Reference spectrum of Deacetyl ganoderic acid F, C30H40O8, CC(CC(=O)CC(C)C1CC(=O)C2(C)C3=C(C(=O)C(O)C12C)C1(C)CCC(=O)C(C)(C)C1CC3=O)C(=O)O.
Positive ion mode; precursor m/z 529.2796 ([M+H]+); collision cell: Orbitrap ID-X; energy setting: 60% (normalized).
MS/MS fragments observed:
225.0910 1.000, 293.1538 0.762, 69.0332 0.714, 121.1009 0.542, 201.0908 0.484, 109.1009 0.466, 363.1958 0.463, 197.0957 0.449, 227.1065 0.424, 321.1852 0.423, 93.0695 0.369, 251.1431 0.364, 275.1437 0.351, 123.0801 0.340, 229.0860 0.317, 215.1067 0.313
